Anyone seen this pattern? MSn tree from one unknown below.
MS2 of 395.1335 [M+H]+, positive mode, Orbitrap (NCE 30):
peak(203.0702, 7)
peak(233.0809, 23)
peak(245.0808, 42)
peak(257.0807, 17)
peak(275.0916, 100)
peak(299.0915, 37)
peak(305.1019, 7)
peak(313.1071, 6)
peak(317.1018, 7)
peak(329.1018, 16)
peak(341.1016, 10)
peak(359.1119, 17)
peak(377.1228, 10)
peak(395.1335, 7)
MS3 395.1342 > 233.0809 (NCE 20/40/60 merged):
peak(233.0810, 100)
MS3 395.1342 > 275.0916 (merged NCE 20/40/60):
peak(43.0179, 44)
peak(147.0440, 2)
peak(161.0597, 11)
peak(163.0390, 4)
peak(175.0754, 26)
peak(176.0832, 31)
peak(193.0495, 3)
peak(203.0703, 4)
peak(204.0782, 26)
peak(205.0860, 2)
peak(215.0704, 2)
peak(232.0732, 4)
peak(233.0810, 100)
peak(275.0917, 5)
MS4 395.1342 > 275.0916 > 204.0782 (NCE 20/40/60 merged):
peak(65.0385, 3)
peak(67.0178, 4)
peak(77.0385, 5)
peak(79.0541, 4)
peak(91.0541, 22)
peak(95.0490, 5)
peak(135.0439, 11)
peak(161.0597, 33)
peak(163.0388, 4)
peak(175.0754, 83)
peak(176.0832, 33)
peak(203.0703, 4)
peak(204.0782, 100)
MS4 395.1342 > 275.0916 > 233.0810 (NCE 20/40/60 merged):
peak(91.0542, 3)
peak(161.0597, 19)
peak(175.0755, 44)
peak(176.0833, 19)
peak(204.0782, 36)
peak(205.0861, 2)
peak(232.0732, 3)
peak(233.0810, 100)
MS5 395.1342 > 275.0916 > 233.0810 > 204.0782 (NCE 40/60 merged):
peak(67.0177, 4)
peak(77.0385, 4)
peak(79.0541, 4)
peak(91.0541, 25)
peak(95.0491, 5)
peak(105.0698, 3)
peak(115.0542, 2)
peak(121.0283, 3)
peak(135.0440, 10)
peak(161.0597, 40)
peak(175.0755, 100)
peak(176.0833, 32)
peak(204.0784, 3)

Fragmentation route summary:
C19H23O9+ -(C6H10O5)-> C13H13O4+
C19H23O9+ -(C4H8O4)-> C15H15O5+ -(C3H3O2)-> C12H12O3+
C19H23O9+ -(C4H8O4)-> C15H15O5+ -(C2H2O)-> C13H13O4+ -(CHO)-> C12H12O3+
Formula	C19H22O9
Class	Carbohydrates and carbohydrate conjugates
Smiles	CC(=O)Cc1cc(=O)c2c(C)cc(O)c(C3OC(CO)C(O)C(O)C3O)c2o1
Name	Aloeresin B
